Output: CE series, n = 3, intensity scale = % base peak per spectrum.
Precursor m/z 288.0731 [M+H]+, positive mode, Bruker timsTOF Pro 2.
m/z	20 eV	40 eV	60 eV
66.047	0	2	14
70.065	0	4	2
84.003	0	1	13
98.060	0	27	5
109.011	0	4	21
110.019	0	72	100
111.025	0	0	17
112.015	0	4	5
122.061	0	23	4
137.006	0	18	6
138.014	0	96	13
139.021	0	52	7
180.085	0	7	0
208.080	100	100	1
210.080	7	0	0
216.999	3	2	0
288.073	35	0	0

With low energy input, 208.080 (C11H14NOS+) is the prominent product ion; with high energy input, 110.019 (C6H6S+) is.
fragments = 208.080 C11H14NOS+; 139.021 C7H7OS+; 138.014 C7H6OS+; 137.006 C7H5OS+; 110.019 C6H6S+; 109.011 C6H5S+; 98.060 C5H8NO+
formula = C12H17NO3S2
smiles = Cc1sc(C(=O)N2CCCC2)cc1CS(C)(=O)=O
